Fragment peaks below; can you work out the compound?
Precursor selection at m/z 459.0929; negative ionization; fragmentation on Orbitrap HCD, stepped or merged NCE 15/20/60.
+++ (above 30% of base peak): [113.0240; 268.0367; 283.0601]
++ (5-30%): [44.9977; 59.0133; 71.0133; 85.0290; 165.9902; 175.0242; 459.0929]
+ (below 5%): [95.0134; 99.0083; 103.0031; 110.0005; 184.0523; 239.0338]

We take [M-H]-, so the intact neutral weighs 459.0929 + 1.0073 = 460.1002 Da.
Against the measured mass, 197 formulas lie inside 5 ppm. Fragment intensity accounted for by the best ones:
C20H22F2O8S -0.4 ppm, 100%
C22H20O11 -0.8 ppm, 100%
C18H16F4N4O6 -0.9 ppm, 100%
Tie-break: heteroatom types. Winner C22H20O11 (-0.8 ppm, RDBE 13); runner-up C20H22F2O8S needs more element kinds.
How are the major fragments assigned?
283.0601 C16H11O5-, loss of an anhydro-hexuronic acid (C6H8O6)
268.0367 C15H8O5-, loss of C7H11O6
175.0242 C6H7O6-, loss of C16H12O5; glucuronate minus water
113.0240 C5H5O3-, loss of C17H14O8; hexuronic-acid or hexose ring fragment
85.0290 C4H5O2-, loss of C18H14O9
59.0133 C2H3O2-, loss of C20H16O9; acetate or sugar cross-ring ion
44.9977 CHO2-, loss of C21H18O9
Structural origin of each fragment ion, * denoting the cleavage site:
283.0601 *Oc1cc2oc(-c3ccccc3)cc(=O)c2c(O)c1OC
268.0367 *Oc1cc2oc(-c3ccccc3)cc(=O)c2c(O)c1O*
175.0242 *C1OC(C(=O)O)C(O)C(O)C1O
What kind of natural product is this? Shikimates and Phenylpropanoids; Flavonoids
Which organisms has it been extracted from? Scutellaria baicalensis, Scutellaria lateriflora, Scutellaria squarrosa, Scutellaria racemosa and others
So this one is oroxylin A glucuronide, C22H20O11, with SMILES COc1c(OC2OC(C(=O)O)C(O)C(O)C2O)cc2oc(-c3ccccc3)cc(=O)c2c1O.
Alternative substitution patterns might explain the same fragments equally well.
